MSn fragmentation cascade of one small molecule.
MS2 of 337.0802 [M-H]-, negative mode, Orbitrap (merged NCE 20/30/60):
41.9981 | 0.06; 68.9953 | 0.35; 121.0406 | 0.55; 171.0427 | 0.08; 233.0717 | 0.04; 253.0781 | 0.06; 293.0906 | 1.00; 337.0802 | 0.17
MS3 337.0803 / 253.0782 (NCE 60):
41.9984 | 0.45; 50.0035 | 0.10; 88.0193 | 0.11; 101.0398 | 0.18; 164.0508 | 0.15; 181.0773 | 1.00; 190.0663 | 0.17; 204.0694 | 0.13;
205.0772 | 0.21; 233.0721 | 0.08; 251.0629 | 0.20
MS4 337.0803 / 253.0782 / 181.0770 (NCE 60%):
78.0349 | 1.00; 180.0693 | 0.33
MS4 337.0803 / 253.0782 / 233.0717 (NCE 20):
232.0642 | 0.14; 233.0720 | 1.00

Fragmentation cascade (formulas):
C16H12F3N2O3-, minus CH2F2O2 gives C15H10FN2O-, minus C3HFO gives C12H9N2-
C16H12F3N2O3-, minus CH2F2O2 gives C15H10FN2O-, minus FH gives C15H9N2O-
Which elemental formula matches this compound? C16H13F3N2O3. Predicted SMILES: O=C(O)c1ccc(C(=O)NC(CC(F)(F)F)c2ccccc2)nc1.
